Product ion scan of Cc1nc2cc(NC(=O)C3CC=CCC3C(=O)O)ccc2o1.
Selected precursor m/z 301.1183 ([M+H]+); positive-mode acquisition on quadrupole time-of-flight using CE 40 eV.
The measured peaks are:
- STRONG, > 30 %: 147.056 [C8H7N2O+] 229.061 [C12H9N2O3+] 149.071 [C8H9N2O+]
- MEDIUM, 5–30 %: 175.051 [C9H7N2O2+] 81.071 [C6H9+] 160.040 [C9H6NO2+] 108.045 [C6H6NO+] 188.034 79.055 [C6H7+] 201.067 [C11H9N2O2+] 283.108 [C16H15N2O3+]
- WEAK, ≤ 5 %: 186.092
CCS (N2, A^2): 171.7
